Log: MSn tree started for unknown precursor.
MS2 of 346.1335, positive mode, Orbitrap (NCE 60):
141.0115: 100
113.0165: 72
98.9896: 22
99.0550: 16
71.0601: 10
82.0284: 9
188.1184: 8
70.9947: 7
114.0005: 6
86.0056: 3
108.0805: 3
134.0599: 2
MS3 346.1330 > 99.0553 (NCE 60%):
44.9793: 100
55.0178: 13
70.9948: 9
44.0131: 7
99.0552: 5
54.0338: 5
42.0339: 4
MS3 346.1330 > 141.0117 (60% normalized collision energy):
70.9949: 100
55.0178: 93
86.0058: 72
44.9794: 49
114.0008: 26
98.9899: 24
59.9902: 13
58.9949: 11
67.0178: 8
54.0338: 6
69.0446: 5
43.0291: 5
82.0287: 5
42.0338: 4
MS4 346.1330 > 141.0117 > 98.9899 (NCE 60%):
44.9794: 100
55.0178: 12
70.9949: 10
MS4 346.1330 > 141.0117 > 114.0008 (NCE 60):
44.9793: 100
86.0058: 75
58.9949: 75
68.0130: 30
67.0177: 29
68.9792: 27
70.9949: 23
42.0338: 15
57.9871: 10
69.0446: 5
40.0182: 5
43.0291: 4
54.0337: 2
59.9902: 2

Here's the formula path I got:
C16H20N5O2S+ -(C12H13N3OS)-> C4H7N2O+
C16H20N5O2S+ -(C11H15N3O)-> C5H5N2OS+ -(CH2N2)-> C4H3OS+
C16H20N5O2S+ -(C11H15N3O)-> C5H5N2OS+ -(CHN)-> C4H4NOS+
{"adduct": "[M+H]+", "formula": "C16H19N5O2S", "smiles": "CC(CC(=O)Nc1ccccc1C)=NNC(=O)Cc1csc(N)n1"}
